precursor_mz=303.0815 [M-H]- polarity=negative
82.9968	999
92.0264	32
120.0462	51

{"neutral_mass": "304.0882", "formula": "C15H16N2O3S", "precursor_ion": "C15H15N2O3S-", "fragments": "120.0462 C7H6NO-; 92.0264 C6H4O-; 82.9968 C4H3S-", "groups": "amide, methoxy, benzene ring, thiophene", "name": "N-[(3-methoxyphenyl)methyl]-2-[(thiophen-2-yl)formamido]acetamide", "smiles": "COc1cccc(CNC(=O)CNC(=O)c2cccs2)c1", "instrument": "Bruker timsTOF Pro 2", "collision_energy": "60 eV", "ccs": "168.9"}
